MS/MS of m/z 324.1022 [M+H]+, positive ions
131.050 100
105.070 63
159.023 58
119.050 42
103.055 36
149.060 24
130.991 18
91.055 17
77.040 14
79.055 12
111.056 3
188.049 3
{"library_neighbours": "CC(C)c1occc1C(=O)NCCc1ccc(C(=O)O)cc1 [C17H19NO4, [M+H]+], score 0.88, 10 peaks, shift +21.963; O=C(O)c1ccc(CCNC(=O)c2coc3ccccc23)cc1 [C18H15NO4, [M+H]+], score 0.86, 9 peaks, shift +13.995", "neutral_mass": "323.0940", "formula": "C14H17N3O4S", "smiles": "c1cc(S(=O)(=O)NCCc2ccc(C(=O)O)cc2)n(CC)n1", "name": "4-[2-(1-ethyl-1H-pyrazole-5-sulfonamido)ethyl]benzoic acid", "instrument": "Bruker timsTOF Pro 2", "collision_energy": "40 eV", "ccs": "162.4"}
